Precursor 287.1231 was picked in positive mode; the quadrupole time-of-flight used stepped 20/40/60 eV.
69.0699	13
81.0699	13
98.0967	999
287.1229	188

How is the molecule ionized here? [M+H]+
Neutral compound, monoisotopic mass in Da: 286.1151
Which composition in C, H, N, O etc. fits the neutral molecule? C13H19FN2O2S
Major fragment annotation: 98.0967 C6H12N+
Going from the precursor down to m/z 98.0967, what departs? C7H8FNO2S
Equivalents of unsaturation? 5
Suggested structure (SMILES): CN(C1CCCNCC1)S(=O)(=O)c1cccc(F)c1
Compound: N-(azepan-4-yl)-3-fluoro-N-methylbenzene-1-sulfonamide
